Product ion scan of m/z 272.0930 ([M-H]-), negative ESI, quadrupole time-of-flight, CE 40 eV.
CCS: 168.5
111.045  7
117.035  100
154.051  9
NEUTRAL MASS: 273.1001
FORMULA: C15H15NO4
FRAGMENTS: 154.051 C7H8NO3-, 117.035 C8H5O-, 111.045 C6H7O2-
SMILES: O=C(NC1CCC(C(=O)O)C1)c1cc2ccccc2o1
